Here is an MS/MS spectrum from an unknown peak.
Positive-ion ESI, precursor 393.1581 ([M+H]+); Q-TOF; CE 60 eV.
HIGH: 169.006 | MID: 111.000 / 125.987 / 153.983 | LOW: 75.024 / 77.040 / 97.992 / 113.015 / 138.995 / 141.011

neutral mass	392.1503
precursor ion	C20H26ClN2O4+
fragments	169.006 C8H6ClO2+, 153.983 C7H3ClO2+, 125.987 C6H3ClO+, 111.000 C6H4Cl+, 77.040 C6H5+
formula	C20H25ClN2O4
groups	amide; methoxy; benzene ring; piperidine; pyrrolidine; aryl chloride
smiles	C12COCC1N(C(C)=O)CC21CCN(C(=O)c2ccc(Cl)cc2OC)CC1
